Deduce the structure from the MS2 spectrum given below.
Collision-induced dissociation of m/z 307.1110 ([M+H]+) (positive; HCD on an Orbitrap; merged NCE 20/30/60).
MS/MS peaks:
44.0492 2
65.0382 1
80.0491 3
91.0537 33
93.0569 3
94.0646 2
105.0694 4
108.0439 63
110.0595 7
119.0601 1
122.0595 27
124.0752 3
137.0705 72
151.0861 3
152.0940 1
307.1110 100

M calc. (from [M+H]+): 307.1110 - 1.0073 = 306.1037 Da
Formula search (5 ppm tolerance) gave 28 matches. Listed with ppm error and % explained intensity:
C15H18N2O3S -0.3 ppm, 100%
C13H12F2N6O -1.1 ppm, 100%
C8H18N8OS2 -2.5 ppm, 100%
Fragments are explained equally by C15H18N2O3S and C13H12F2N6O; identified formula C15H18N2O3S (-0.3 ppm, RDBE 8).
Subformula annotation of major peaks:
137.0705 C7H9N2O+, loss of C8H10O2S
122.0595 C7H8NO+, loss of C8H11NO2S
110.0595 C6H8NO+, loss of C9H11NO2S
108.0439 C6H6NO+, loss of C9H13NO2S
93.0569 C6H7N+, loss of C9H12NO3S
91.0537 C7H7+, loss of C8H12N2O3S; benzyl/tropylium
Output: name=N-[(2-METHOXYPYRIDIN-3-YL)METHYL]-N-METHYL-1-PHENYLMETHANESULFONAMIDE; formula=C15H18N2O3S; smiles=N(C)(Cc1cccnc1OC)S(=O)(=O)Cc1ccccc1
